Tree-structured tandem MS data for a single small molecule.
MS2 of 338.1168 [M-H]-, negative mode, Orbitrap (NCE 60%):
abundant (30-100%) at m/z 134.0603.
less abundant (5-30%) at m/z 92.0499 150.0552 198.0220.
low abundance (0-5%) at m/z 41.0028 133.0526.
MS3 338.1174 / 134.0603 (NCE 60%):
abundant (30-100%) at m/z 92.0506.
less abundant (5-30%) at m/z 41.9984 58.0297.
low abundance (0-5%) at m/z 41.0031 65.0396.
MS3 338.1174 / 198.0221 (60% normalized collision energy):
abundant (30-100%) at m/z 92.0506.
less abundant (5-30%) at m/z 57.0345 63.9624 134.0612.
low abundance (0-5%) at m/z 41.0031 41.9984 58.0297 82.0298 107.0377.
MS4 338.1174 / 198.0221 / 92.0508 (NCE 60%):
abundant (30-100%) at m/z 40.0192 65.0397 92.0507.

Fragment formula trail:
C15H20N3O4S-, minus C7H12N2O3S gives C8H8NO-
C15H20N3O4S-, minus C7H12N2O gives C8H8NO3S-, minus C2H2O3S gives C6H6N-
{"formula": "C15H21N3O4S", "smiles": "CC(=O)Nc1ccc(S(=O)(=O)NNC(=O)C2CCCCC2)cc1"}
